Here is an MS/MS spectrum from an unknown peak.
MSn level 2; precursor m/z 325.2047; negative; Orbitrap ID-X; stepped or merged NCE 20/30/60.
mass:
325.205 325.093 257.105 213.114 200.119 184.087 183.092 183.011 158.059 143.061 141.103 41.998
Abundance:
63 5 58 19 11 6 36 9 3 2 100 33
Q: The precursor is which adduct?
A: [M-H]-
Q: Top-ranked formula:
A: C19H26N4O
Q: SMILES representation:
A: CCC(NC(=O)CCC1CCNC1)c1ncc(-c2ccccc2)[nH]1
